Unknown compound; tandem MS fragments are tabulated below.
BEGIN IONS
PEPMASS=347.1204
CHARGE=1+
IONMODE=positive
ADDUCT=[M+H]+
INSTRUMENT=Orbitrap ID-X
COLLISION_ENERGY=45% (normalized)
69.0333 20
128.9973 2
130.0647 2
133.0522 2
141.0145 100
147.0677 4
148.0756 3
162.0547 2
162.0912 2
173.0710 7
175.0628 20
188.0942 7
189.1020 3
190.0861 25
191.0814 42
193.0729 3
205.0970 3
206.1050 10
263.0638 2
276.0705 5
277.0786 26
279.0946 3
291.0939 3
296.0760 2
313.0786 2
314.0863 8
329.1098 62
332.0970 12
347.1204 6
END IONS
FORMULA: C18H16F2N2O3
SMILES: COc1ccc(NC(=O)c2c(F)cccc2F)cc1N1CCCC1=O
